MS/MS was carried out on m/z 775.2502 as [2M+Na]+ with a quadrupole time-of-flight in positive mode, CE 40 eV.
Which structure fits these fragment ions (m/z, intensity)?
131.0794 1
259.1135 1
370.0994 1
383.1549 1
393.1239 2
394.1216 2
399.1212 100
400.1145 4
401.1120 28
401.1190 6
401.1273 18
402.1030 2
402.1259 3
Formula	C18H21ClN4O3
